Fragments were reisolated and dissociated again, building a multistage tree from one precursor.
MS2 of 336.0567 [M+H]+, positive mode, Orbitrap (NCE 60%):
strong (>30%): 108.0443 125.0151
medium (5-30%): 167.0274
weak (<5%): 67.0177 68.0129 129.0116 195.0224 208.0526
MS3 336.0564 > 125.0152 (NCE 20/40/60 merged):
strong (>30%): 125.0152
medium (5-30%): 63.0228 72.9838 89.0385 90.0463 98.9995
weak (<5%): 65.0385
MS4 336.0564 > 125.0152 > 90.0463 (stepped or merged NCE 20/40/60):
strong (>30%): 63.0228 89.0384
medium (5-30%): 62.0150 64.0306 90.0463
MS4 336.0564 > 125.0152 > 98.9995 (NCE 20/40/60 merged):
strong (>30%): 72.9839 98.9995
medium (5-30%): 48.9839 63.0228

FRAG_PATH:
C15H15ClN3O2S+ -(C8H9N3O2S)-> C7H6Cl+ -(Cl)-> C7H6+
C15H15ClN3O2S+ -(C8H9N3O2S)-> C7H6Cl+ -(C2H2)-> C5H4Cl+
formula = C15H14ClN3O2S
smiles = O=C(CC1CSc2nccc(=O)n21)NCc1ccccc1Cl
